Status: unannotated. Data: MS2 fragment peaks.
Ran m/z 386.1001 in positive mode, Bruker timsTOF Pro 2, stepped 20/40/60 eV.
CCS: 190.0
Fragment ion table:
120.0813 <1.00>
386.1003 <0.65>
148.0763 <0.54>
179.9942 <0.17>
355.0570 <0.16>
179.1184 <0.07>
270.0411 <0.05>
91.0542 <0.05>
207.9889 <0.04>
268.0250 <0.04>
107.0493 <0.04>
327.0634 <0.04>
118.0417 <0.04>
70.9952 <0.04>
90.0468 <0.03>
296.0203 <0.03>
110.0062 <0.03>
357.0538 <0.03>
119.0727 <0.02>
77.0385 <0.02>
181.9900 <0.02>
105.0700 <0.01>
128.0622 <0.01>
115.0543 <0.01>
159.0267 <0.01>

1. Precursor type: [M+H]+
2. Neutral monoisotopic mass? 385.0919
3. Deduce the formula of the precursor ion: C19H20N3O2S2+
4. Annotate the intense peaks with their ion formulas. 179.9942 C8H6NS2+, 148.0763 C9H10NO+, 120.0813 C8H10N+
5. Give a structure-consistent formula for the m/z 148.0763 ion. C9H10NO+
6. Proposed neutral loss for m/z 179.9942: C11H14N2O2
7. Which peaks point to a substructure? 91.0542 = benzyl/tropylium
8. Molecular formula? C19H19N3O2S2
9. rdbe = 12
10. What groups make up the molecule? amide; benzene ring; thiophene; thiazole
11. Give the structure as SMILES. CNC(=O)c1ccc(CN(C)C(=O)Cc2csc(-c3ccsc3)n2)cc1
12. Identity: N-methyl-4-({N-methyl-2-[2-(thiophen-3-yl)-1,3-thiazol-4-yl]acetamido}methyl)benzamide
